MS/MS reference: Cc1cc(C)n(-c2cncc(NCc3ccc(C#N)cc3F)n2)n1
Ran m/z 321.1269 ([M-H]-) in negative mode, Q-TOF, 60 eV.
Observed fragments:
Major, > 30 %: 100.0193 [C7H2N-]
Moderate, 5–30 %: 74.0035 120.0255 [C7H3FN-]
Minor, ≤ 5 %: 95.0607 [C5H7N2-]
CCS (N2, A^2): 178.4
